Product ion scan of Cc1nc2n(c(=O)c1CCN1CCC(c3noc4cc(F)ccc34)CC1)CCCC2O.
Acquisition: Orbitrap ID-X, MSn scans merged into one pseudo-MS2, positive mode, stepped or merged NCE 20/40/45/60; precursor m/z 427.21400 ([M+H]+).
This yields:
41.03857; 5
42.03381; 28
68.04934; 9
69.03334; 28
82.06498; 10
110.05987; 38
179.08142; 8
207.11264; 100
